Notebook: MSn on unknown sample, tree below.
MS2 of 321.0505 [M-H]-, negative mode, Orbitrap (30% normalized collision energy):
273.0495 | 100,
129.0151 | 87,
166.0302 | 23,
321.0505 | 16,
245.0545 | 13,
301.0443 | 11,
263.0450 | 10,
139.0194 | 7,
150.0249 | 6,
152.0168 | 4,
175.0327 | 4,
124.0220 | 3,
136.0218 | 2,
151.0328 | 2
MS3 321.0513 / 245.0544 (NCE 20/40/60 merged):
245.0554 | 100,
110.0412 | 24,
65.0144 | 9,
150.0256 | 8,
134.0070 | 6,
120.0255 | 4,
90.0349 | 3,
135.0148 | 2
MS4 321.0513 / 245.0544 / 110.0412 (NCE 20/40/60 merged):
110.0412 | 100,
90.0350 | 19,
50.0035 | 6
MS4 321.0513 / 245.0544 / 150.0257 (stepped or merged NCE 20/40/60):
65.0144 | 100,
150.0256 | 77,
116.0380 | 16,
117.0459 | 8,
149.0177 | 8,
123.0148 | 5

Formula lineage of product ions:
C15H11F2N2O2S-, minus C2HFO2 gives C13H10FN2S-, minus C6H4F gives C7H6N2S-
{"formula": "C15H12F2N2O2S", "smiles": "Cc1sc(NC(=O)COc2ccc(F)cc2F)c(C#N)c1C", "name": "N-(3-cyano-4,5-dimethylthiophen-2-yl)-2-(2,4-difluorophenoxy)acetamide"}
